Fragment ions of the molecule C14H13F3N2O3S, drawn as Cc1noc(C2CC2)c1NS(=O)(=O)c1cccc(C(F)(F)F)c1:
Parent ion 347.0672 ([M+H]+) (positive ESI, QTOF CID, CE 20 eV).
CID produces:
	peak 192.994 100 <C7H4F3OS+>
	peak 347.068 85 <C14H14F3N2O3S+>
	peak 138.079 58 <C7H10N2O+>
	peak 112.076 24
	peak 123.056 17 <C6H7N2O+>
	peak 69.034 8
	peak 110.084 6 <C6H10N2+>
	peak 208.988 6 <C7H4F3O2S+>
	peak 69.045 5 <C3H5N2+>
	peak 109.076 4 <C6H9N2+>
	peak 145.027 3 <C7H4F3+>
	peak 137.071 3 <C7H9N2O+>
	peak 173.032 3
	peak 95.061 2 <C5H7N2+>
